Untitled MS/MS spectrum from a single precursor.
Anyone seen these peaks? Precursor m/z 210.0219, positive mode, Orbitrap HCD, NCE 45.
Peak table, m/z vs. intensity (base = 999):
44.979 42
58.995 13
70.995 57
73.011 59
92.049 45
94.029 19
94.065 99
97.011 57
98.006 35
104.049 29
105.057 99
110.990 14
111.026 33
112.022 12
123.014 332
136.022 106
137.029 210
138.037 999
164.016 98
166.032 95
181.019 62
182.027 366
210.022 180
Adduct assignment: [M+H]+. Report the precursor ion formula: C9H8NO3S+. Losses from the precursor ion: CO (carbon monoxide) to 182.027. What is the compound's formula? C9H7NO3S. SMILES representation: Cc1sc(-c2ccco2)nc1C(=O)O.
